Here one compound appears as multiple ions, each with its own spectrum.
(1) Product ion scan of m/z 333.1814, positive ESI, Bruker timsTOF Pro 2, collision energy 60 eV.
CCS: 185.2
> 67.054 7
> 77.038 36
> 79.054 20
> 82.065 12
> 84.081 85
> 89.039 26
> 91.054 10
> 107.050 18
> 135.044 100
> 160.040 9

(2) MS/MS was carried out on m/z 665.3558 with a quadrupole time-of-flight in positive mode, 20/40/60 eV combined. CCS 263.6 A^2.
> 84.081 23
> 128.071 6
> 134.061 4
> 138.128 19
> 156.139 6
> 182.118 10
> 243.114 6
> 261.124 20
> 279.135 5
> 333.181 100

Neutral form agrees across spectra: 332.1741 from 333.1814 as [M+H]+, 332.1743 from 665.3558 as [2M+H]+.
FORMULA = C18H24N2O4
FRAGMENTS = from the [2M+H]+ precursor, 333.181 C18H25N2O4+, 261.124 C14H17N2O3+, 182.118 C10H16NO2+, 138.128 C9H16N+, 84.081 C5H10N+
SMILES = O=C(O)c1cccc(CNC(=O)N2CCC(OC3CCC3)CC2)c1
NAME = 3-{[(4-cyclobutoxypiperidine-1-carbonyl)amino]methyl}benzoic acid
